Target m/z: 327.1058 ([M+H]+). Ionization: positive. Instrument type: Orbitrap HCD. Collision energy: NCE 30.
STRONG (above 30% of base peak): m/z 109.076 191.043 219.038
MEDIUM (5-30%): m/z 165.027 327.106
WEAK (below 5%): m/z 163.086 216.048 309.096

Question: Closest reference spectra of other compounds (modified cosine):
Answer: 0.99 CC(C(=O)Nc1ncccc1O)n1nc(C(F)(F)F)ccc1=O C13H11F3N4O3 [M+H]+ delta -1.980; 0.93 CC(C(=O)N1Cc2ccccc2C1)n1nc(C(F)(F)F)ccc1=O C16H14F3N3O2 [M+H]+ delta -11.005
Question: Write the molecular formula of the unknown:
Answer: C14H13F3N4O2
Question: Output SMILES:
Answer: Cc1ccc(NC(=O)C(C)n2nc(C(F)(F)F)ccc2=O)nc1
